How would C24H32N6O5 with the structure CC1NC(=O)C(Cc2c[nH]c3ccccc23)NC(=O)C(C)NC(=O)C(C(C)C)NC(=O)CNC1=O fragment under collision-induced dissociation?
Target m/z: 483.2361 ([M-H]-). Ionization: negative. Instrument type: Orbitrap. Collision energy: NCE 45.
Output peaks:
strong (>30%): 197.103 201.098 215.114 225.135 243.145 354.177 [C15H24N5O5-]
medium (5-30%): 87.056 98.024 116.050 [C8H6N-] 127.051 144.077 155.082 182.130 183.088 213.098 226.118 310.188 [C14H24N5O3-]
